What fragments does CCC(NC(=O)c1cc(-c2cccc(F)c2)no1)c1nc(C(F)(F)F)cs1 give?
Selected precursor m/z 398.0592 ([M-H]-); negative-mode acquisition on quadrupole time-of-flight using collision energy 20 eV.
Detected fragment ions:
msms = [(151.979, 0.31), (192.010, 0.08), (233.037, 0.15), (235.016, 1.00), (398.059, 0.35)]
CCS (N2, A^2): 193.0
